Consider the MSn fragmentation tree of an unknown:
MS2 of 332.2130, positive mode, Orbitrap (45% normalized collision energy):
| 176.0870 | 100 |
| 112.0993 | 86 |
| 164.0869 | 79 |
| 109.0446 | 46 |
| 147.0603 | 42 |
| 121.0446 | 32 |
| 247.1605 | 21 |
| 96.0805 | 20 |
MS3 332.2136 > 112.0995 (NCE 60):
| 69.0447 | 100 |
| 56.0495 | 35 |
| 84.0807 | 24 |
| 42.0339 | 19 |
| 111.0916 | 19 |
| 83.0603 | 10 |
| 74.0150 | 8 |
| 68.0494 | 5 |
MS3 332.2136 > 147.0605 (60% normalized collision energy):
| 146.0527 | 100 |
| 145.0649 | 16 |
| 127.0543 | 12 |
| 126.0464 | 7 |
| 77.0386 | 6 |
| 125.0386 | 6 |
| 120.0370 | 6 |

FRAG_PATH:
C19H27FN3O+ -(C13H15FNO)-> C6H12N2+
C19H27FN3O+ -(C9H19N3O)-> C10H8F+
Adduct: [M+H]+
Formula: C19H26FN3O
Smiles: O=C(NC1CC1)C(c1ccc(F)cc1)N1CCC(N2CCCC2)C1
